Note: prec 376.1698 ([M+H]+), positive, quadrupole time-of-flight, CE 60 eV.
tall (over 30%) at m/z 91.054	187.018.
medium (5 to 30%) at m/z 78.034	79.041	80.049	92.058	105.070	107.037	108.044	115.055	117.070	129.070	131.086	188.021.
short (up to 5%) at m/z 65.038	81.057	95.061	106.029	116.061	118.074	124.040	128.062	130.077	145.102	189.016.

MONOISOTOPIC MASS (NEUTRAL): 375.1617
Best-matching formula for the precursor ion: C19H26N3O3S+
Top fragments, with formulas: 131.086 C10H11+; 117.070 C9H9+; 108.044 C6H6NO+; 107.037 C6H5NO+; 91.054 C7H7+
Interpret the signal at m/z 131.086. C10H11+
Which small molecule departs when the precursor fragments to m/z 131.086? C9H15N3O3S
Structurally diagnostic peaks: 91.054 = benzyl/tropylium
Which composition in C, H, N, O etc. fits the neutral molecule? C19H25N3O3S
Sum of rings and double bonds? 9
Can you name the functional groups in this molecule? amide; sulfonamide; benzene ring; piperidine
Report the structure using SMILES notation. Cn1cc(S(N)(=O)=O)cc1C(=O)N1CCC(CCc2ccccc2)CC1
Chemical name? 1-methyl-5-[4-(2-phenylethyl)piperidine-1-carbonyl]-1H-pyrrole-3-sulfonamide
